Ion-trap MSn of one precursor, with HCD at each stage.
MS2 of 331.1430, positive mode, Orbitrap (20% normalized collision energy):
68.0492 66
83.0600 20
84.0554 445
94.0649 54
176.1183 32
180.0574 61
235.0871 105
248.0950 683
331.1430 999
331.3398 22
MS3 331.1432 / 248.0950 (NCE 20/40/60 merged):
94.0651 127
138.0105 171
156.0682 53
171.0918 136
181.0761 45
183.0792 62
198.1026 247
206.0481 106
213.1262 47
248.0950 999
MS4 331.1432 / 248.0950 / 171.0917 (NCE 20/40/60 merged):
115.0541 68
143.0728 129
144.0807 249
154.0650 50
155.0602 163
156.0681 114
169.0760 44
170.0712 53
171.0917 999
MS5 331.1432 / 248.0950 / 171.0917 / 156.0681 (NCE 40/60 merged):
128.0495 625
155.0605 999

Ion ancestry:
C16H20ClN6+, minus C3H5N3 gives C13H15ClN3+, minus C2H4ClN gives C11H11N2+, minus CH3 gives C10H8N2+
{"adduct": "[M+H]+", "formula": "C16H19ClN6", "smiles": "CC(C)c1c(NCc2cnnn2C)cnn1-c1ccccc1Cl"}
